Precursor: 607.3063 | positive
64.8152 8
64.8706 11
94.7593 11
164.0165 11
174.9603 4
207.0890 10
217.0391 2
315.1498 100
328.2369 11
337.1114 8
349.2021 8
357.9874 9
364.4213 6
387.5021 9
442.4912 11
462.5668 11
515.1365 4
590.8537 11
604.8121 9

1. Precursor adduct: [2M+Na]+
2. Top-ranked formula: C16H21FN2O2
3. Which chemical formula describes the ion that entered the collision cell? C32H42F2N4NaO4+
4. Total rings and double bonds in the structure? 7
5. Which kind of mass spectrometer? Bruker timsTOF Pro 2
6. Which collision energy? 20 eV
7. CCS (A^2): 291.0
